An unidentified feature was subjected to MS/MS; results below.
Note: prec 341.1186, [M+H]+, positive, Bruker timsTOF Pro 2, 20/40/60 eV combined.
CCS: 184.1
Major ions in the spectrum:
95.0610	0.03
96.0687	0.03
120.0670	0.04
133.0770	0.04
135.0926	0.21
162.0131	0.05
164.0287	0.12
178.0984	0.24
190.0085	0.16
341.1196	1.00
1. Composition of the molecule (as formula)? C16H16N6OS
2. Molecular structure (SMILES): Cc1cn2c(n1)CCC(NC(=O)c1csc(-c3ncccn3)n1)C2
